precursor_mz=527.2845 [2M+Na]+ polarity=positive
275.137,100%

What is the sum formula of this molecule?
C13H20N2O3
MS2 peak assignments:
275.137 C13H20N2NaO3+
Which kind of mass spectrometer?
Bruker timsTOF Pro 2
CE:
20 eV
Collision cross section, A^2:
226.6
